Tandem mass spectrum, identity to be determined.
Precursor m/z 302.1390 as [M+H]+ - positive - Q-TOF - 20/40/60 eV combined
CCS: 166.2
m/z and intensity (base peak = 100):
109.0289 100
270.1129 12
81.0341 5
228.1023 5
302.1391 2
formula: C17H19NO4
groups: ester, amide, methoxy, benzene ring, furan
smiles: COC(=O)CCN(C(=O)c1coc(C)c1)c1ccccc1C
